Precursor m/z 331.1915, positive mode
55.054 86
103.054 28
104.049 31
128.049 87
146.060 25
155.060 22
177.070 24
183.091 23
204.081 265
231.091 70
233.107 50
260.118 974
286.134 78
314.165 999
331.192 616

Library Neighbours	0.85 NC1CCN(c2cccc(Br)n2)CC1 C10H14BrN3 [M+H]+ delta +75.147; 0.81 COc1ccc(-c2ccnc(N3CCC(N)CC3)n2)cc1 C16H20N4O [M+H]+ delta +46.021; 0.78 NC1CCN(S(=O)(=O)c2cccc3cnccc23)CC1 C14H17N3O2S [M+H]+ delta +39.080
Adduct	[M+H]+
Neutral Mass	330.1844
Candidate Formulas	C17H27FO5 (-0.1 ppm), C13H23F5N4 (-0.2 ppm), C21H22N4 (-0.7 ppm), C10H24F2N6O4 (+4.6 ppm); 17 CHNOPSFCl formulas within 5 ppm
Formula	C21H22N4
Fragments	314.165 C21H20N3+; 286.134 C19H16N3+; 260.118 C17H14N3+; 233.107 C16H13N2+; 231.091 C16H11N2+; 55.054 C4H7+
Rdbe	13
Smiles	NC1CCN(c2cnc(-c3ccccc3)c(-c3ccccc3)n2)CC1
Name	1-(5,6-DIPHENYLPYRAZIN-2-YL)PIPERIDIN-4-AMINE
Instrument	Orbitrap ID-X
Collision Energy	NCE 20/30/60 merged
